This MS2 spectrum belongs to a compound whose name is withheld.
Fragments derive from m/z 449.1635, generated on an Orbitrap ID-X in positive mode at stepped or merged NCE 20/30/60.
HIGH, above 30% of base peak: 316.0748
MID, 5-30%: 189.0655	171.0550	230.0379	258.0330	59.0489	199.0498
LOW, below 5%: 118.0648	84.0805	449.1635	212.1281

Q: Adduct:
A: [M+H]+
Q: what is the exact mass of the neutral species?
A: 448.1569
Q: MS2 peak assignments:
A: 316.0748 C15H14N3O3S+; 258.0330 C12H8N3O2S+; 230.0379 C11H8N3OS+; 118.0648 C8H8N+; 59.0489 C3H7O+
Q: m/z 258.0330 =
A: C12H8N3O2S+
Q: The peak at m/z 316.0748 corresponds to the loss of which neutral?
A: C9H11N
Q: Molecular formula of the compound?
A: C24H24N4O3S
Q: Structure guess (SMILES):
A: COCCn1c(SCC(=O)N2CCCc3ccccc32)nc2c([nH]c3ccccc32)c1=O
